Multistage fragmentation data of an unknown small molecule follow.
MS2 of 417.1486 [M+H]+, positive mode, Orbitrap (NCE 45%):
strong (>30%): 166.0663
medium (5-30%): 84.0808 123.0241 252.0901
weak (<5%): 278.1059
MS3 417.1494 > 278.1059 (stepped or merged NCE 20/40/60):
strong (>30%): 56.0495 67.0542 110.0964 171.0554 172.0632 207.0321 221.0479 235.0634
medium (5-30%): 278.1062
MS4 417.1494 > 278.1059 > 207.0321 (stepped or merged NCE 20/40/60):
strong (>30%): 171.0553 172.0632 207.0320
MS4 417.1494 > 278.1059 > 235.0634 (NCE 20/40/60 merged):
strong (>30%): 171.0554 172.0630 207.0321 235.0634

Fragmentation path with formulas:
C21H23ClFN4O2+ -(C7H6FNO)-> C14H17ClN3O+ -(C4H9N)-> C10H8ClN2O+
C21H23ClFN4O2+ -(C7H6FNO)-> C14H17ClN3O+ -(C2H5N)-> C12H12ClN2O+
FORMULA: C21H22ClFN4O2
CLASS: Benzene and substituted derivatives / Benzoic acids and derivatives
SMILES: O=C(NCCN1CCC(n2c(=O)[nH]c3cc(Cl)ccc32)CC1)c1ccc(F)cc1
NAME: Halopemide
